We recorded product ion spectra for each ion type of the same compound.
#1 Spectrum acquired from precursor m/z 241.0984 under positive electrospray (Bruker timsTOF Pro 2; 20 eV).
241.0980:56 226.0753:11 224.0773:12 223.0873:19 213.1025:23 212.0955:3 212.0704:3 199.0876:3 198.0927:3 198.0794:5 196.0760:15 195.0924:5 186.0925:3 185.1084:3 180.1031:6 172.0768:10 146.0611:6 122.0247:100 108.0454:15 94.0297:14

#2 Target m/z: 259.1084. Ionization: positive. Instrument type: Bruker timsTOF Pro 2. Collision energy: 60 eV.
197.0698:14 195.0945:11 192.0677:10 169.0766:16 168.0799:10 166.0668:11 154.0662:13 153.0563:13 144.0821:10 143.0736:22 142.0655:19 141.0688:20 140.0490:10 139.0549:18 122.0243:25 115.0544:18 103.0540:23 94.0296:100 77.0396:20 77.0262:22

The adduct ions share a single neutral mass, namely 258.1017 from 241.0984 as [M+H-H2O]+, 258.1011 from 259.1084 as [M+H]+.
What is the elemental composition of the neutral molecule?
C14H14N2O3
Write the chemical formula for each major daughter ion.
from the [M+H-H2O]+ precursor, 226.0753 C13H10N2O2+, 223.0873 C14H11N2O+, 213.1025 C13H13N2O+, 122.0247 C6H4NO2+, 94.0297 C5H4NO+
Please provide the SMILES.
Cc1ccc(CO)cc1NC(=O)c1cc[nH]c(=O)c1
Identified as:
N-[5-(hydroxymethyl)-2-methylphenyl]-2-oxo-1,2-dihydropyridine-4-carboxamide
